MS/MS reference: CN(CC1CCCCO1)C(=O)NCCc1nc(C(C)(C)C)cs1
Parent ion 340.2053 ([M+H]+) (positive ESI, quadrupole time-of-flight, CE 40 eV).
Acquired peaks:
211.0909 100% "C10H15N2OS+" / 168.0850 37% "C9H14NS+" / 130.1231 14% "C7H16NO+" / 213.0879 6% / 97.0649 4% "C6H9O+" / 155.0769 4% "C8H13NS+" / 153.0613 4% "C8H11NS+" / 170.0813 2% / 81.0698 2% "C6H9+"
CCS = 184.0
